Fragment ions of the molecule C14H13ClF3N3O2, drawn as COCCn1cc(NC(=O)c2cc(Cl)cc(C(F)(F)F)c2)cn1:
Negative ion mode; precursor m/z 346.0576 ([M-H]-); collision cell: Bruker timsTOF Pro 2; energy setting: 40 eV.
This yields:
Product m/z	Height
107.0130	3
108.0202	40
134.0366	5
139.0522	11
178.9884	100
245.9957	2
287.0084	14
346.0572	6
